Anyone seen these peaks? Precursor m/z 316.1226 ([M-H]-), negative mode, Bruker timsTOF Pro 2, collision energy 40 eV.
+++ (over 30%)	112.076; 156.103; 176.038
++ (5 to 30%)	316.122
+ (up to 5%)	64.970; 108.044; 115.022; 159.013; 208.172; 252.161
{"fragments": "176.038 C6H10NO3S-; 156.103 C8H14NO2-; 112.076 C6H10NO-", "formula": "C14H23NO5S", "name": "2-(1,1-dioxo-1lambda6-thiane-4-amido)-2-methylcyclohexane-1-carboxylic acid", "smiles": "CC1(NC(=O)C2CCS(=O)(=O)CC2)CCCCC1C(=O)O"}
